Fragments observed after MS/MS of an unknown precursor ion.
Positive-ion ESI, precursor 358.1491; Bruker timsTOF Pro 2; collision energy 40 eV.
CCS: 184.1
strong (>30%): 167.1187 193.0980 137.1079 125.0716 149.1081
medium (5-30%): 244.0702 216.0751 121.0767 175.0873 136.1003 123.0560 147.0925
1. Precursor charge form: [M+H]+
2. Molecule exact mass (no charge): 357.1413
3. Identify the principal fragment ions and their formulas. 244.0702 C10H9F3N3O+; 216.0751 C9H9F3N3+; 193.0980 C10H13N2O2+; 137.1079 C8H13N2+
4. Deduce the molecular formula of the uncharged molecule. C15H18F3N5O2
5. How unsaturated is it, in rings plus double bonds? 8
6. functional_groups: amide; imidazole; pyrazole; trifluoromethyl
7. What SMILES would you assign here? CCn1ccnc1C1OCCC1C(=O)Nc1cnn(CC(F)(F)F)c1
8. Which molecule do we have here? (2R,3R)-2-(1-ethyl-1H-imidazol-2-yl)-N-[1-(2,2,2-trifluoroethyl)-1H-pyrazol-4-yl]oxolane-3-carboxamide
